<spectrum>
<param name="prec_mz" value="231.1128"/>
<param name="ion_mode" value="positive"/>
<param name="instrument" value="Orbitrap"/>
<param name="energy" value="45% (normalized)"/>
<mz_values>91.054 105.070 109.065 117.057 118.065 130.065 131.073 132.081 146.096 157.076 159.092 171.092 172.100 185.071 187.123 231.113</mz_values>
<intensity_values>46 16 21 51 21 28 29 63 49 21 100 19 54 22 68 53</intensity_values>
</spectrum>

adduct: [M+H]+
neutral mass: 230.1055
precursor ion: C13H15N2O2+
formula: C13H14N2O2
smiles: CCc1c(C(=O)O)cnn1-c1cccc(C)c1
